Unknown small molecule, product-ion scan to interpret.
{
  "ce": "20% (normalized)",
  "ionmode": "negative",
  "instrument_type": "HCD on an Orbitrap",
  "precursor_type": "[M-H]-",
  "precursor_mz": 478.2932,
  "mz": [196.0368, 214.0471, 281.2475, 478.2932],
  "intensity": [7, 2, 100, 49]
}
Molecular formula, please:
C23H46NO7P
Enter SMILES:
CCCCCCCCC=CCCCCCCCC(=O)OCC(O)COP(=O)(O)OCCN
Substance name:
LPE 18:1
